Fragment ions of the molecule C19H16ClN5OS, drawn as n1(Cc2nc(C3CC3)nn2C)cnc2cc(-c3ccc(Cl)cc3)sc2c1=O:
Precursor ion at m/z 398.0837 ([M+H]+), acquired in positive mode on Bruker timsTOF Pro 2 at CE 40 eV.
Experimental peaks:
m/z 94.0659; 4% | 95.0613; 16% | 96.0690; 15% | 109.0768; 3% | 121.0641; 3% | 136.0875; 100% <C7H10N3+> | 398.0844; 4% <C19H17ClN5OS+>.
CCS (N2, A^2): 200.3
